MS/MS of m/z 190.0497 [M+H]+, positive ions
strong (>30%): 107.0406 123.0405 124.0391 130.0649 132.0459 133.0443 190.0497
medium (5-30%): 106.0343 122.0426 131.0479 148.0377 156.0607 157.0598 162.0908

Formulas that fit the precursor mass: C8H9F2NS (+0.2 ppm), C10H7NO3 (-0.9 ppm), C5H8ClN5O (+3.6 ppm)
Based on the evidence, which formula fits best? C10H7NO3
Which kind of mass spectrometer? Orbitrap ID-X
Energy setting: 20% (normalized)
